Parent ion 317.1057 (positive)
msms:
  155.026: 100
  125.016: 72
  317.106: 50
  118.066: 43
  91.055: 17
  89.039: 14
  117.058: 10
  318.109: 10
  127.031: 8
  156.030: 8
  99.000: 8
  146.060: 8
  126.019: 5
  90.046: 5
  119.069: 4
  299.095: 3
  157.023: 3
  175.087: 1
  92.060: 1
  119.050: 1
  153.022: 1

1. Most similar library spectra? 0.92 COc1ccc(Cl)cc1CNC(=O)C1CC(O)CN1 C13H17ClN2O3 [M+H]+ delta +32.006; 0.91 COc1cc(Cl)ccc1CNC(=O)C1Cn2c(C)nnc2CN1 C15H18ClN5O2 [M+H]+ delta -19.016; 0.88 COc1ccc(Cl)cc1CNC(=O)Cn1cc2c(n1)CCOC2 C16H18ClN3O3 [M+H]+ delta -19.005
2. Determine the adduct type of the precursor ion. [M+H]+
3. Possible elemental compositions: C17H17ClN2O2 (+1.8 ppm), C12H23ClFO4P (-7.0 ppm), C10H11F3N8O (-7.5 ppm), C12H14F6N2O (-8.3 ppm); 60 CHNOPSFCl formulas within 10 ppm
4. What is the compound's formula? C17H17ClN2O2
5. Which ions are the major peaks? 155.026 C8H8ClO+, 125.016 C7H6Cl+, 118.066 C8H8N+
6. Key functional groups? amide, methoxy, benzene ring, pyridine, aryl chloride
7. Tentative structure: COc1c(Cl)cccc1CNC(=O)C1CCc2cccnc21
8. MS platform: Bruker timsTOF Pro 2
9. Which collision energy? 20/40/60 eV combined
10. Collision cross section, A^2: 174.0
